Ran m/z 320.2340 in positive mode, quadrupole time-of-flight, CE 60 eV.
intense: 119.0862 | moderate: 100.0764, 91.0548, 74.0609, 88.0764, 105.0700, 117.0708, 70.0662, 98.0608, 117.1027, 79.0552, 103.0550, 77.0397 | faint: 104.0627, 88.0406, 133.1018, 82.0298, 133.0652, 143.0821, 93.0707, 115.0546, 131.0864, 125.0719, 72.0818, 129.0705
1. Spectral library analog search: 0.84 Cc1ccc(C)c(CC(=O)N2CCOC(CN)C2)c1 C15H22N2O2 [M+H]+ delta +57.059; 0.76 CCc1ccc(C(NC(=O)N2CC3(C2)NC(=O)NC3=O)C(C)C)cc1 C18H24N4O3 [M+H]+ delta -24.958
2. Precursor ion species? [M+H]+
3. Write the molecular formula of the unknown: C18H29N3O2
4. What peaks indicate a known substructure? 100.0764 = methylene-morpholinium; 77.0397 = phenyl
5. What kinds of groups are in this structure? primary amine; urea; benzene ring; morpholine
6. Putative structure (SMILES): C(NC(=O)N1CCOC(CN)C1)C(C)(C)c1ccc(C)cc1C
7. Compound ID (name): 2-(aminomethyl)-N-[2-(2,4-dimethylphenyl)-2-methylpropyl]morpholine-4-carboxamide
